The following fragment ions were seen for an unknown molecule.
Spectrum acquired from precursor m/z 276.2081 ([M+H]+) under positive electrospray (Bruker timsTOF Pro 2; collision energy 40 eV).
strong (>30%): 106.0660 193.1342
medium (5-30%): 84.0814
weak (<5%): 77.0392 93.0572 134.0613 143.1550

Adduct [M+H]+ -> M = 276.2081 - 1.0073 = 275.2008 Da
Filtering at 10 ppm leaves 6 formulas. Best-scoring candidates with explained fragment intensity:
C13H26FN3O2 -0.3 ppm, 18%
C16H25N3O +3.9 ppm, 100%
C9H22FN9 +9.5 ppm, 41%
C16H25N3O explains the most fragment signal, so it is taken as the formula (+3.9 ppm, 6 rings plus double bonds).
Product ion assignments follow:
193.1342 C11H17N2O+, loss of C5H9N
134.0613 C8H8NO+, loss of C8H18N2
106.0660 C7H8N+, loss of C9H18N2O
84.0814 C5H10N+, loss of C11H16N2O; tetrahydropyridinium (piperidine type)
Bond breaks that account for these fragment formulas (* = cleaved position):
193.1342 *N(CCC)C(=O)CCc1ccncc1
134.0613 *C(=O)CCc1ccncc1
106.0660 *CCc1ccncc1
84.0814 *C1CCNCC1
All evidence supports C16H25N3O with the connectivity C1CNCCC1N(CCC)C(=O)CCc1ccncc1.
Positional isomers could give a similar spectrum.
